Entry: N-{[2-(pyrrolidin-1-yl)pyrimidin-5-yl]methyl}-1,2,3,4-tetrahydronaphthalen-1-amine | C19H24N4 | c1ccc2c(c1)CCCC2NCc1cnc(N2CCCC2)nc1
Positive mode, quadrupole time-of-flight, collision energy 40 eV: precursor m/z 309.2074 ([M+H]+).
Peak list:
Ion m/z:
68.049 70.067 95.062 146.098 150.104 164.119
intensity:
4 2 4 7 6 100
ion:
[C4H6N+] [C4H8N+] [C5H7N2+] [C10H12N+] [C8H12N3+] [C9H14N3+]
CCS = 172.6
